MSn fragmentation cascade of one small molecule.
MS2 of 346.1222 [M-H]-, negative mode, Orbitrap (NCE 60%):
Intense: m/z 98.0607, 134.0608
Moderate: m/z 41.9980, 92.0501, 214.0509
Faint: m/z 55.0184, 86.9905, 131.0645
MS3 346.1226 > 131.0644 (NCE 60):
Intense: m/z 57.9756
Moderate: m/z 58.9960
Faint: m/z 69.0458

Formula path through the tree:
C17H20N3O3S- -(C12H9NO3)-> C5H11N2S-
1. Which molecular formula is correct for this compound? C17H21N3O3S
2. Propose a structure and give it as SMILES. CCN=C1SC(CC(=O)Nc2ccc(C(C)=O)cc2)C(=O)N1CC
